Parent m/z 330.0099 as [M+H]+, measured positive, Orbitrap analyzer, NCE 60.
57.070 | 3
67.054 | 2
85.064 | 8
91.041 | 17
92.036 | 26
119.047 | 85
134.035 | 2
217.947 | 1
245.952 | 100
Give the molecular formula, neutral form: C11H12IN3O
Main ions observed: 245.952 C6H5IN3+, 119.047 C6H5N3+, 85.064 C5H9O+
Indicative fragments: 57.070 = butyl cation
Q: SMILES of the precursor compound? Ic1nn(C2CCCCO2)c2cccnc12
